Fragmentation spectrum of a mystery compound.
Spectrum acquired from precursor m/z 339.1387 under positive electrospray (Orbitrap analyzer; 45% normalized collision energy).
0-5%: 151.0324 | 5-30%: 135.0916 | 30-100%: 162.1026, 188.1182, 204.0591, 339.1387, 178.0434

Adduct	[M+H]+
Neutral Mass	338.1314
Fragments	204.0591 C10H10N3S+; 188.1182 C11H14N3+; 178.0434 C8H8N3S+; 162.1026 C9H12N3+
Formula	C17H18N6S
Groups	aniline nitrogen; pyridine; piperazine; thiazole; pyrimidine
Smiles	c1cc2sc(N3CCN(c4ncnc5c4CCC5)CC3)nc2cn1
